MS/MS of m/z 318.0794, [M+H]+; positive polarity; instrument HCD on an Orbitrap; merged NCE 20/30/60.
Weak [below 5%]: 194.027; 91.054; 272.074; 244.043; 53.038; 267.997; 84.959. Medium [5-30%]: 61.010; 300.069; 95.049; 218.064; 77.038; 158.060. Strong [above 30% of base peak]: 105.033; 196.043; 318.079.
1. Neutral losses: H2O (water) to 300.069
2. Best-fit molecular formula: C16H15NO4S
3. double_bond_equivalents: 10
4. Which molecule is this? (8-benzoyl-5-oxo-2,3,6,7-tetrahydro-5H-[1,3]thiazolo[3,2-a]pyridin-6-yl)acetic acid
5. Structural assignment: O=C(O)CC1CC(C(=O)c2ccccc2)=C2SCCN2C1=O
